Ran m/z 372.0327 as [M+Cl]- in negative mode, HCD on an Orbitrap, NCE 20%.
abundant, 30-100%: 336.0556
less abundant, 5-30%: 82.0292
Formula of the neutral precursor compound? C15H13ClFN3O3. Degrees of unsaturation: 10. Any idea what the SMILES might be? Cc1cc(C(=O)N2CC(C(=O)Nc3ccc(F)c(Cl)c3)C2)no1.
